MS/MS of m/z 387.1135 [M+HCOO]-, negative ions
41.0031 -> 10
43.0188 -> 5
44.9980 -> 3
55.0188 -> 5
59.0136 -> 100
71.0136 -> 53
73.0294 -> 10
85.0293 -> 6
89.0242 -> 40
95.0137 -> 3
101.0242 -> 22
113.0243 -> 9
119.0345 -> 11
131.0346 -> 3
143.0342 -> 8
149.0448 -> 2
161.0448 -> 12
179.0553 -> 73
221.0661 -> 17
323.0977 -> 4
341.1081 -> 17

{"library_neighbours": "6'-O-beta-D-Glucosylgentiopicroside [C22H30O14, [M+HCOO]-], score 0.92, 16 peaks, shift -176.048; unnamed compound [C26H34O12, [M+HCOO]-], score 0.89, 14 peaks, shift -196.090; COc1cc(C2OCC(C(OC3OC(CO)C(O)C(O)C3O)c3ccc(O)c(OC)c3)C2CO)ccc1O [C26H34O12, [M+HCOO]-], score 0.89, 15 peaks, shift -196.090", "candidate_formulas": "C18H24Cl2O2 (-0.1 ppm), C12H22O11 (-2.7 ppm), C15H23N2O3PS (-4.1 ppm), C12H18F4N4OS (+4.5 ppm); 35 CHNOPSFCl formulas within 5 ppm", "formula": "C12H22O11", "fragments": "179.0553 C6H11O6-, 71.0136 C3H3O2-, 59.0136 C2H3O2-", "class": "Organic oxygen compounds / Organooxygen compounds", "name": "6-O-alpha-D-glucopyranosyl-beta-D-fructofuranose", "smiles": "OCC1OC(OCC2OC(O)(CO)C(O)C2O)C(O)C(O)C1O", "instrument": "Orbitrap ID-X, MSn scans merged into one pseudo-MS2", "collision_energy": "NCE 15/20/40/60 merged"}
